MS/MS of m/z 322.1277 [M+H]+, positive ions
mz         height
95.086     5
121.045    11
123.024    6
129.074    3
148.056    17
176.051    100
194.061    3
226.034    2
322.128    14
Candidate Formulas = C17H20FNO2S (+1.7 ppm), C12H15F4N5O (-2.6 ppm), C8H21ClFN5O5 (-3.4 ppm), C11H21Cl2N7 (-9.7 ppm); 47 CHNOPSFCl formulas within 10 ppm
Formula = C17H20FNO2S
Fragments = 176.051 C10H7FNO+; 148.056 C9H7FN+; 129.074 C7H13S+; 95.086 C7H11+
Smiles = O=S(Cc1coc(-c2ccc(F)cc2)n1)CC1CCCCC1
Instrument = Bruker timsTOF Pro 2
Collision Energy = 20 eV
Ccs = 177.2
